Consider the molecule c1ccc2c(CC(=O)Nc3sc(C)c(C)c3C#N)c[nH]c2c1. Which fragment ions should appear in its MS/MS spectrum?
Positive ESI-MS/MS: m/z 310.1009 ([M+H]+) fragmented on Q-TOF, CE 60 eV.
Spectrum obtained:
```
130.066	100
103.054	28
77.039	17
128.050	6
```
Ion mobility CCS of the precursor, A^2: 172.3
